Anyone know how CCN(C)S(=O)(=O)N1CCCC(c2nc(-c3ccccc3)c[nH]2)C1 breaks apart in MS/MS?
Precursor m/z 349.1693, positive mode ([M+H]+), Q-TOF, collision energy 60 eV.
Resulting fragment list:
<Mz>91.055 117.058 118.066 145.077 157.077 158.084 171.093 182.085 183.092 184.100 195.093 197.108</Mz>
<rel_int>36 13 80 40 15 25 37 29 30 29 32 100</rel_int>
Collision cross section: 180.8
